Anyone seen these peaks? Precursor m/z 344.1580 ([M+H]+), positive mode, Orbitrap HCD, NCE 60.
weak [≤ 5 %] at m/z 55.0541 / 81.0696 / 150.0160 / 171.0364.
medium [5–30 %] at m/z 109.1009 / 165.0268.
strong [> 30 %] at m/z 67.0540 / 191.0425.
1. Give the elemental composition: C16H20F3N3O2
2. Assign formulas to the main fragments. 191.0425 C7H6F3N2O+; 165.0268 C5H4F3N2O+; 67.0540 C5H7+
3. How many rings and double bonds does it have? 7
4. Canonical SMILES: CC(C(=O)NCCC1=CCCCC1)n1nc(C(F)(F)F)ccc1=O
